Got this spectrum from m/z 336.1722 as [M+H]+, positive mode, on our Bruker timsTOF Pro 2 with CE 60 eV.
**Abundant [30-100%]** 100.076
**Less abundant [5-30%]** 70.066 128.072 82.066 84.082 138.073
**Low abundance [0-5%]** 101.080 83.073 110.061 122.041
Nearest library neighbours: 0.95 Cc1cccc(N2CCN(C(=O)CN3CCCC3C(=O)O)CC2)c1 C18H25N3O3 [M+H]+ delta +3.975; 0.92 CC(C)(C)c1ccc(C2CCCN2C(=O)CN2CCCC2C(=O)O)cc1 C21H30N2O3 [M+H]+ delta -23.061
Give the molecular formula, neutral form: C17H22FN3O3
Which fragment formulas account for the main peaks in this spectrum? 128.072 C6H10NO2+, 100.076 C5H10NO+, 70.066 C4H8N+
Which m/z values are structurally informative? 70.066 = pyrrolinium (proline/pyrrolidine immonium)
Any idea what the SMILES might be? O=C(O)C1CCCN1CC(=O)N1CCN(c2ccccc2F)CC1
